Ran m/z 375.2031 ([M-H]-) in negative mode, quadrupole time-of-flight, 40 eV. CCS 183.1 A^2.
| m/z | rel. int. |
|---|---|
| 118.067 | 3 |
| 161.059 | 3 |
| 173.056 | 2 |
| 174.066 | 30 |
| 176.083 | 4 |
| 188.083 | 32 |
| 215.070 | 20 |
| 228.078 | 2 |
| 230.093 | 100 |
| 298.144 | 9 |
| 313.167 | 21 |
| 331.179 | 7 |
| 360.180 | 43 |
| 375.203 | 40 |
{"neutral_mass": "376.2111", "precursor_ion": "C19H27N4O4-", "fragments": "360.180 C18H24N4O4-, 230.093 C12H12N3O2-, 188.083 C10H10N3O-", "neutral_losses": "CH3 (a methyl radical) to 360.180", "formula": "C19H28N4O4", "rdbe": "8", "groups": "amide; alcohol; pyridine; piperidine; pyrazole", "smiles": "Cc1nc2c(c(C)c1CCC(=O)N1CCCC(OCCO)C1)c(=O)[nH]n2C", "name": "5-{3-[3-(2-hydroxyethoxy)piperidin-1-yl]-3-oxopropyl}-1,4,6-trimethyl-1H,2H,3H-pyrazolo[3,4-b]pyridin-3-one"}
